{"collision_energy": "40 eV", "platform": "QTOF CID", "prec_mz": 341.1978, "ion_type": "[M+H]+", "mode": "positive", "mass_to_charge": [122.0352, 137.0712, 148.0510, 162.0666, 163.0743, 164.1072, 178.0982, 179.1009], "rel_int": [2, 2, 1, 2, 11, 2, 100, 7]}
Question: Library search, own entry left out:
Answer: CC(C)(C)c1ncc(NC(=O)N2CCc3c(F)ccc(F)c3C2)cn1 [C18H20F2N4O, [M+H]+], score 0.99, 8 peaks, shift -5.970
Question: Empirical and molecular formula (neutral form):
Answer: C19H24N4O2
Question: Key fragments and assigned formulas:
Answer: 178.0982 C9H12N3O+
Question: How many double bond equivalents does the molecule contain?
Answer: 10
Question: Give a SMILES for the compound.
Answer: CC(C)(C)c1ncc(NC(=O)N2CCOC(c3ccccc3)C2)cn1
